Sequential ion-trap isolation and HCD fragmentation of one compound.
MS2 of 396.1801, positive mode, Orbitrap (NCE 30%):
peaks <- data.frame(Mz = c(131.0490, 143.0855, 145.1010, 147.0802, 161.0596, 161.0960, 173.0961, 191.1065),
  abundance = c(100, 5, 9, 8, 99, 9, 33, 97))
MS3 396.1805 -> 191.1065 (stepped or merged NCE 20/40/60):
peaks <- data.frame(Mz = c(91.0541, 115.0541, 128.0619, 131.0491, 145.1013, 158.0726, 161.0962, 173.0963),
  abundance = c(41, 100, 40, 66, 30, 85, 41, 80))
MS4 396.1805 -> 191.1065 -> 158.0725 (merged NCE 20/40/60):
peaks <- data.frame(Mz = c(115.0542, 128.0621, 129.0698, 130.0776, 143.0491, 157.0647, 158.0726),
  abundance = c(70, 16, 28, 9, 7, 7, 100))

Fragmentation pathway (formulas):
C23H26NO5+ -(C11H11NO3)-> C12H15O2+ -(CH5O)-> C11H10O+
Question: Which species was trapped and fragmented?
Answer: [M+H-H2O]+
Question: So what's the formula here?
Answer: C23H27NO6
Question: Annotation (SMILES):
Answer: COc1ccccc1C1(C(=O)NCCC(O)c2ccc3c(c2)OCO3)CCOCC1
